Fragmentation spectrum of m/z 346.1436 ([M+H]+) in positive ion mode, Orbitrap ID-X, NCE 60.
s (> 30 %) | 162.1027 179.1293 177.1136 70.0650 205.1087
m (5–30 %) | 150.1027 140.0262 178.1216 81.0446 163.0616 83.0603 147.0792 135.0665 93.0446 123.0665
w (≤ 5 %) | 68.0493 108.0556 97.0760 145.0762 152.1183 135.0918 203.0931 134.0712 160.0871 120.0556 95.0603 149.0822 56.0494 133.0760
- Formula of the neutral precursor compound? C17H20ClN5O
- SMILES: Cc1ccc(NC(=O)NCc2ccnc(N3CCCC3)n2)c(Cl)c1
